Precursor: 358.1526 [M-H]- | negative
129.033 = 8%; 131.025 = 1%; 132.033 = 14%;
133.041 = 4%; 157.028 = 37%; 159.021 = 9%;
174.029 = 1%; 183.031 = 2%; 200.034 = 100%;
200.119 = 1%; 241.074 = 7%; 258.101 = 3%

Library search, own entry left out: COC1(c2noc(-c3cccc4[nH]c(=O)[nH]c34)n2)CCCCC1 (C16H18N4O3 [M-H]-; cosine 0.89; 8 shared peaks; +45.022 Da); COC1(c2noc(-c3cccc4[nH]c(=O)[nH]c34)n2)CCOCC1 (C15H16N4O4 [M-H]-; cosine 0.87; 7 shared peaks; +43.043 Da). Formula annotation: C17H21N5O4. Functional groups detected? carbamate; benzene ring; imidazole. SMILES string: c1ccc(-c2nc(C(C)(C)NC(=O)OC(C)(C)C)no2)c2[nH]c(=O)[nH]c12. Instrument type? Bruker timsTOF Pro 2. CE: 40 eV. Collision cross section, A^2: 194.4.
